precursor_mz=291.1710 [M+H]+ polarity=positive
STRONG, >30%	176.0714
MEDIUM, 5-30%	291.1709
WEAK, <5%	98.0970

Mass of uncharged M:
290.1630
Which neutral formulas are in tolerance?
C9H22N8OS (0.0 ppm), C16H22N2O3 (+2.3 ppm), C15H27ClO3 (-4.0 ppm), C10H23N6O2P (+5.9 ppm), C16H25ClF2 (+8.4 ppm); 14 CHNOPSFCl formulas within 10 ppm
So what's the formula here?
C16H22N2O3
Give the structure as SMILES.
O1C(C)CN(C(=O)c2ccc(C)c(NC(C)=O)c2)CC1C
Instrument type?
Bruker timsTOF Pro 2
Collision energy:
20 eV
CCS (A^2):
170.1
